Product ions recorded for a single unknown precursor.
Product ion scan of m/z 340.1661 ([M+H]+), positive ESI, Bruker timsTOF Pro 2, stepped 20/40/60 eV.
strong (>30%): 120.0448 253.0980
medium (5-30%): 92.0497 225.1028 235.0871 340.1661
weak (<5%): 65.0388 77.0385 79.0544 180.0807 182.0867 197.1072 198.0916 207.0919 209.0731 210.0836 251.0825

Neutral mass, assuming [M+H]+: 340.1661 - 1.0073 = 339.1588 Da.
A 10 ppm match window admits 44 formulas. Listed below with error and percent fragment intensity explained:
C19H21N3O3 +1.6 ppm, 96%
C14H22ClN7O +4.1 ppm, 87%
C13H22N7O2P +4.6 ppm, 97%
C12H18FN9O2 +6.1 ppm, 97%
Tie-break: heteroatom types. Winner C19H21N3O3 (+1.6 ppm, RDBE 11); runner-up C13H22N7O2P needs more element kinds.
Going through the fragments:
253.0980 C15H13N2O2+, loss of morpholine (C4H9NO)
235.0871 C15H11N2O+, loss of C4H11NO2
225.1028 C14H13N2O+, loss of C5H9NO2
120.0448 C7H6NO+, loss of C12H16N2O2
92.0497 C6H6N+, loss of C13H16N2O3
Conclusion: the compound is Cc1ccc(C(=O)N2CCOCC2)cc1NC(=O)c1cnccc1C, formula C19H21N3O3.
